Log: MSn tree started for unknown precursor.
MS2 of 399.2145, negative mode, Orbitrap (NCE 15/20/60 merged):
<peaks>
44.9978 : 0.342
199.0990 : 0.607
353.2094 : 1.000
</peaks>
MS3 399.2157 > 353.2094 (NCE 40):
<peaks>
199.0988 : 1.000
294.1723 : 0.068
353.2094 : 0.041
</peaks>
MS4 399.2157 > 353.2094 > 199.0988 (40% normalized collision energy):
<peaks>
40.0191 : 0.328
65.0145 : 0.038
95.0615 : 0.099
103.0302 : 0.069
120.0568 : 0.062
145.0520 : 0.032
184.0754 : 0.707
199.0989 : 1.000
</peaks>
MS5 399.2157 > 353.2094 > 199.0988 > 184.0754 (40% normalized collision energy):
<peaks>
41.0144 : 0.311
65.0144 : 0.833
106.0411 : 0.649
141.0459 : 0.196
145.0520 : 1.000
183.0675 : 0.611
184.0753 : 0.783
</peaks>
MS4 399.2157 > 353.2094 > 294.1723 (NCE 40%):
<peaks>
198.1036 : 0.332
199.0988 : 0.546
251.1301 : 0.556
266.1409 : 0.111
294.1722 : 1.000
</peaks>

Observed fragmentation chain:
C20H27N6O3- -(CH2O2)-> C19H25N6O- -(C8H14N2O)-> C11H11N4- -(CH3)-> C10H8N4-
C20H27N6O3- -(CH2O2)-> C19H25N6O- -(C2H5NO)-> C17H20N5-
Adduct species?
[M+HCOO]-
Elemental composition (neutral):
C19H26N6O
Enter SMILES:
CCc1cc(NC2CCN(CC(=O)NC)CC2)nc(-c2ccncc2)n1
